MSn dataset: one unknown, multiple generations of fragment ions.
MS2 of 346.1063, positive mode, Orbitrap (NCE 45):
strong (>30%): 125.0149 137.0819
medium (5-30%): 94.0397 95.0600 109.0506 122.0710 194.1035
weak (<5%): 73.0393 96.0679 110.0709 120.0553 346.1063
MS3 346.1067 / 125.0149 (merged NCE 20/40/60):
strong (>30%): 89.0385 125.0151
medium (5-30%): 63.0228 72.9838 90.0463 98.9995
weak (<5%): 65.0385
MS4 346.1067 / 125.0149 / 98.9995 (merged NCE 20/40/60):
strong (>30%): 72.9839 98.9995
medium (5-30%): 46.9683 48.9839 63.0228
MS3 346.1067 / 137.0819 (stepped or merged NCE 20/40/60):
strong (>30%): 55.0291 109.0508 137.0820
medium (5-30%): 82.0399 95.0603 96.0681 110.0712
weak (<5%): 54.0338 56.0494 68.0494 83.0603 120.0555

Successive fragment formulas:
C16H17ClN5O2+, minus C9H11N5O2 gives C7H6Cl+, minus C2H2 gives C5H4Cl+
C16H17ClN5O2+, minus C10H8ClNO2 gives C6H9N4+
- Ion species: [M+H]+
- Formula: C16H16ClN5O2
- Structure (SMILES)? N(Cc1nc(-c2cnn(CC)c2)no1)C(=O)Cc1ccccc1Cl
